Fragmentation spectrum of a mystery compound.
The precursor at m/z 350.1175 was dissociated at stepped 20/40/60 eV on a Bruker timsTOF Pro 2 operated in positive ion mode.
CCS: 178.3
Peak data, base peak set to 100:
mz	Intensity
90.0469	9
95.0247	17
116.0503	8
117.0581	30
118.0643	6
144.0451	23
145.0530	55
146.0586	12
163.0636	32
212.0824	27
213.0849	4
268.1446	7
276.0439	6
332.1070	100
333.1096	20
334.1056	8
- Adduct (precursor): [M+H]+
- What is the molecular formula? C16H19N3O4S
- Canonical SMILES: CC(C)Cn1cnc(S(=O)(=O)N2CCc3cccc(C(=O)O)c32)c1
